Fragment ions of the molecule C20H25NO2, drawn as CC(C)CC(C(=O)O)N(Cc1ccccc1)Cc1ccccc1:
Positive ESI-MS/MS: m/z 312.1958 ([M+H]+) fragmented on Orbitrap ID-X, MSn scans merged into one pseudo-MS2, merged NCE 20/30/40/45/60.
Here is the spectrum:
Big peaks: 91.054 65.038
Mid-size peaks: 181.101 312.196 165.070 146.096 166.078 132.081 220.133 63.023
Small peaks: 51.023 174.128 202.134 190.123 176.143 117.070
